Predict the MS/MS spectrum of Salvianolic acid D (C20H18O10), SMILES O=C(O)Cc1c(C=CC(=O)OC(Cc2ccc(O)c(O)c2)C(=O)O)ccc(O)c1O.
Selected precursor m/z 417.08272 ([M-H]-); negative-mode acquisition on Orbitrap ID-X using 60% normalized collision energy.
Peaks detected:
<MZ>175.03908 135.04437 72.99248 147.04430 179.03400 123.04441 174.03130 158.03641 157.02858 149.06000 197.04451 131.04941 119.04936 193.04953 173.02394</MZ>
<rel_int>1.00 0.54 0.53 0.35 0.32 0.26 0.15 0.14 0.13 0.11 0.09 0.03 0.03 0.03 0.02</rel_int>
<annotation>"C10H7O3-" "C8H7O2-" "C2HO3-" "C9H7O2-" "C9H7O4-" "C7H7O2-" "C10H6O3-" "C10H6O2-" "C10H5O2-" "C9H9O2-" "C9H9O5-" "C9H7O-" "C8H7O-" "C10H9O4-" "C10H5O3-"</annotation>
